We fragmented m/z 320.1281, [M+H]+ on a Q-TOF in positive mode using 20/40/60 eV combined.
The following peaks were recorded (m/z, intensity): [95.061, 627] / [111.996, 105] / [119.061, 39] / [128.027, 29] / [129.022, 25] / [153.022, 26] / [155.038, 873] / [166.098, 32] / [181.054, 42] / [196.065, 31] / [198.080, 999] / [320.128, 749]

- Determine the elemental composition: C15H18ClN5O
- Structure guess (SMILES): c1cc(N2CCN(C(=O)Cc3cnn(C)c3)CC2)ncc1Cl
- State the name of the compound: 1-[4-(5-chloropyridin-2-yl)piperazin-1-yl]-2-(1-methyl-1H-pyrazol-4-yl)ethan-1-one
